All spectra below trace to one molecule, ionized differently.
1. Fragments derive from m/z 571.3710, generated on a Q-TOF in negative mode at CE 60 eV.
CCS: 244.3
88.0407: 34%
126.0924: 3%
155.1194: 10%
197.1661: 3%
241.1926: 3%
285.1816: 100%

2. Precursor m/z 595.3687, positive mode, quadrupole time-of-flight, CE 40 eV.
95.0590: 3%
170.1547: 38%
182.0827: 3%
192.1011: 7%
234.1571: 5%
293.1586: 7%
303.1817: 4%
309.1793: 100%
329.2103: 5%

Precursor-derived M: 286.1891 from 571.3710 as [2M-H]-; 286.1897 from 595.3687 as [2M+Na]+.
Which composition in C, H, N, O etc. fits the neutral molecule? C14H26N2O4. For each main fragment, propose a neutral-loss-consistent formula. from the [2M-H]- precursor, 285.1816 C14H25N2O4-; 241.1926 C13H25N2O2-; 197.1661 C11H21N2O-; 155.1194 C8H15N2O-; 88.0407 C3H6NO2-. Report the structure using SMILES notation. CC1CN(C(C(=O)NC(C)C(=O)O)C(C)C)CC(C)O1.
